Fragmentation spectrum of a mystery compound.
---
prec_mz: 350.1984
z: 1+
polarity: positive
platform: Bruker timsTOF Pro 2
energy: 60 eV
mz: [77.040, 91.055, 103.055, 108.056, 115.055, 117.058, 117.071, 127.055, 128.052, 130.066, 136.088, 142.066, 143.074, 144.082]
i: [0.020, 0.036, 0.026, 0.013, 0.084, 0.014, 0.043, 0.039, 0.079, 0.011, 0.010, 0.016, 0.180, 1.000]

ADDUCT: [M+H]+
FORMULA: C20H23N5O
SMILES: Cc1cn(CC(=O)N2CCCN(c3cccnn3)CC2)c2ccccc12
